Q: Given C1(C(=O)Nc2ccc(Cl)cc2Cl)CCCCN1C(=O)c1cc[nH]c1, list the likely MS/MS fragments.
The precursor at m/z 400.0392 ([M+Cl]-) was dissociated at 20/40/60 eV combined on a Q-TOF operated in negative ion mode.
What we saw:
Mass | RelativeIntensity [%] | label
364.060 | 69 | C17H16Cl2N3O2-
271.039 | 100 | C12H13Cl2N2O-
159.973 | 6 | C6H4Cl2N-
CCS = 257.7
